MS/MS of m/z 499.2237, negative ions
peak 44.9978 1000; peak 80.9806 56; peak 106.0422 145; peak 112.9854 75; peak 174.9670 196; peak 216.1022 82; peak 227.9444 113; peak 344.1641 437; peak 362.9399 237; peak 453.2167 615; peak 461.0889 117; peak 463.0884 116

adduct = [M+HCOO]-
formula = C29H30N2O3
fragments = 453.2167 C29H29N2O3-; 344.1641 C23H22NO2-; 106.0422 C7H6O-
groups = amide; benzene ring
smiles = Cc1ccc(C(NC(=O)Cc2ccc(OCc3c(C)noc3C)cc2)c2ccccc2)c(C)c1
instrument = Orbitrap ID-X, MSn scans merged into one pseudo-MS2
collision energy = stepped or merged NCE 15/20/40/60
